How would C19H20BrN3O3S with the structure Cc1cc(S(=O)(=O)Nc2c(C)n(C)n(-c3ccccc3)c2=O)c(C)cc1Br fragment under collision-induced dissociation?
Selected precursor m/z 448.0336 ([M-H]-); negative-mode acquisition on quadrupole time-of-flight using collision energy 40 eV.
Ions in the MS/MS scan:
m=246.9434 i=1.000 <C8H8BrO2S->, m=182.9815 i=0.435 <C8H8Br->, m=78.9198 i=0.260 <Br->
CCS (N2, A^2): 196.4
